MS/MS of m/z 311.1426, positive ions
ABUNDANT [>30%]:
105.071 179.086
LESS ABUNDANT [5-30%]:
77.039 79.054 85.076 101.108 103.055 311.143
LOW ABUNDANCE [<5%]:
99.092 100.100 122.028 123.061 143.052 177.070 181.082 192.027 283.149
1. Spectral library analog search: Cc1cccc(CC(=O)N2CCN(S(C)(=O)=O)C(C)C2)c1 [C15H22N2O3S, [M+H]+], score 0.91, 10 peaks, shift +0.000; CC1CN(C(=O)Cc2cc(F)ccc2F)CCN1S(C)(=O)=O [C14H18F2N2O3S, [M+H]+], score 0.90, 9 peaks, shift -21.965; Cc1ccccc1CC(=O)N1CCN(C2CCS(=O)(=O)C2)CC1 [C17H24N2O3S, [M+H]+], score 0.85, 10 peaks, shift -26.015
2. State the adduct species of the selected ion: [M+H]+
3. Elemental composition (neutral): C15H22N2O3S
4. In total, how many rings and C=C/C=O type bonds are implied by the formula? 6
5. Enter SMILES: C1(C)CN(C(=O)Cc2ccccc2C)CCN1S(C)(=O)=O
6. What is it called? 1-[(3S)-4-methanesulfonyl-3-methylpiperazin-1-yl]-2-(2-methylphenyl)ethan-1-one
7. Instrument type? Bruker timsTOF Pro 2
8. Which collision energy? 20/40/60 eV combined
9. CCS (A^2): 166.6
